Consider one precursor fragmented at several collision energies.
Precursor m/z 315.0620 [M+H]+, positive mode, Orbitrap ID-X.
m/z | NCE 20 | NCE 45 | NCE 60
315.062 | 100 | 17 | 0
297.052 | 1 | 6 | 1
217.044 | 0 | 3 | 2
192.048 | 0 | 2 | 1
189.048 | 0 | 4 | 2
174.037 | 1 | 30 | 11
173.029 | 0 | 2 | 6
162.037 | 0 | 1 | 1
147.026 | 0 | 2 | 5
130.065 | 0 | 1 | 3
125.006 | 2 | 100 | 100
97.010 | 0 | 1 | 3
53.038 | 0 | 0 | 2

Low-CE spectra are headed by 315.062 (C16H15N2OS2+); high-CE spectra are headed by 125.006 (C6H5OS+).
Question: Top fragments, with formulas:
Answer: 174.037 C10H8NS+, 125.006 C6H5OS+
Question: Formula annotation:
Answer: C16H14N2OS2
Question: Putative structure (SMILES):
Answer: Cc1ccc(C(=O)NCc2cncc(-c3cccs3)c2)s1
